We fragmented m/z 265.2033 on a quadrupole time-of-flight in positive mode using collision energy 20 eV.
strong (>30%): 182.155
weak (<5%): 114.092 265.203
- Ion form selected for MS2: [M+H]+
- Deduce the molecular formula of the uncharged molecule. C14H24N4O
- Can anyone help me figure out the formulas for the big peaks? 182.155 C11H20NO+, 114.092 C6H12NO+
- Annotated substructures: tertiary amine
- Name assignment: N-[(4-methyl-4H-1,2,4-triazol-3-yl)methyl]-N-[(oxolan-2-yl)methyl]cyclopentanamine
- Structural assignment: Cn1cnnc1CN(CC1CCCO1)C1CCCC1
